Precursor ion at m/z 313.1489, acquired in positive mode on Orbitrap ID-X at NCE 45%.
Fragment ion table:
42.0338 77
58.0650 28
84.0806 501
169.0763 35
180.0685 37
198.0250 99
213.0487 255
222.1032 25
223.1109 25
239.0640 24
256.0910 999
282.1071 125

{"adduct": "[M+H]+", "formula": "C17H20N4S", "groups": "tertiary amine, aniline nitrogen, benzene ring, piperazine, thiophene", "smiles": "c12ccccc1Nc1sc(C)cc1C(N1CCN(C)CC1)=N2", "name": "olanzapine"}
